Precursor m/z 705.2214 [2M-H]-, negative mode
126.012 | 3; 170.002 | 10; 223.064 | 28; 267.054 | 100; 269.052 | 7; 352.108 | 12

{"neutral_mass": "353.1142", "formula": "C16H20ClN3O4", "fragments": "352.108 C16H19ClN3O4-; 267.054 C12H12ClN2O3-; 223.064 C11H12ClN2O-; 170.002 C7H5ClNO2-; 126.012 C6H5ClN-", "smiles": "CC(C)NC(=O)N1CCCC1C(=O)Nc1ccc(Cl)c(C(=O)O)c1", "name": "2-chloro-5-[(2S)-1-[(propan-2-yl)carbamoyl]pyrrolidine-2-amido]benzoic acid", "instrument": "Bruker timsTOF Pro 2", "collision_energy": "40 eV", "ccs": "255.6"}
